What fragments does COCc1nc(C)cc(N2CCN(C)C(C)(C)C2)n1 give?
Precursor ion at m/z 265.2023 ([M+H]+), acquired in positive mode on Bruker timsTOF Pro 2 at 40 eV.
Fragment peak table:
strong (>30%): 234.1605 [C13H20N3O+] 202.1345 [C12H16N3+] 203.1422
medium (5-30%): 208.1449 [C11H18N3O+] 180.1140 [C9H14N3O+] 148.0887 [C8H10N3+] 149.0950 188.1192 [C11H14N3+]
